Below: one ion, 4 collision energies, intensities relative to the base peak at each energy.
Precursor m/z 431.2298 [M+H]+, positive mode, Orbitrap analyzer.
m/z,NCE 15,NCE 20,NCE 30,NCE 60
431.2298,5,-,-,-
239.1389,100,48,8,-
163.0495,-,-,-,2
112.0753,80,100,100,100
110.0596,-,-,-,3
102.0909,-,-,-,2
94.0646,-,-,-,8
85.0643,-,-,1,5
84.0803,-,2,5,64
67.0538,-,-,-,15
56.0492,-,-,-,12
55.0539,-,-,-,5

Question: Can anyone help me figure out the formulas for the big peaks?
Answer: 112.0753 C6H10NO+, 84.0803 C5H10N+, 67.0538 C5H7+, 56.0492 C3H6N+
Question: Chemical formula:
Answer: C22H30N4O5
Question: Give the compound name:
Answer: 1-[3-(4-ETHOXY-3-METHOXYPHENYL)-1,2,4-OXADIAZOL-5-YL]-N-[(OXOLAN-2-YL)METHYL]PIPERIDINE-4-CARBOXAMIDE
Question: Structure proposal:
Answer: c1(OC)cc(-c2noc(N3CCC(C(=O)NCC4CCCO4)CC3)n2)ccc1OCC
